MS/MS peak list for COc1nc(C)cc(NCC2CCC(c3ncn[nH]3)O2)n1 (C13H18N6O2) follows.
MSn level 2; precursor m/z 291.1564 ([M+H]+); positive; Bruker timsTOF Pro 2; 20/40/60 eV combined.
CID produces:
S [over 30%]	291.157 [C13H19N6O2+]
M [5 to 30%]	166.099 [C8H12N3O+],222.125 [C11H16N3O2+],208.109 [C10H14N3O2+],140.083 [C6H10N3O+],164.083 [C8H10N3O+],152.083 [C7H10N3O+],178.099 [C9H12N3O+]
W [up to 5%]	108.056 [C5H6N3+],134.072 [C7H8N3+],84.056 [C3H6N3+],123.056 [C6H7N2O+]
Ion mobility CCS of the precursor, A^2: 164.9
